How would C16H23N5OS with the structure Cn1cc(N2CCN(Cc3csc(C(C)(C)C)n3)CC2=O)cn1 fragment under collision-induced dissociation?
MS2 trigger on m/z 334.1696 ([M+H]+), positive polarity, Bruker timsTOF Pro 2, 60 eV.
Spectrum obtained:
247.1012: 27; 154.0694: 216; 151.0981: 56; 137.0823: 29; 124.0875: 39; 112.0220: 72; 110.0722: 82; 108.0564: 35
98.0070: 1000; 95.0616: 31; 83.0613: 25; 70.9963: 268
CCS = 180.4
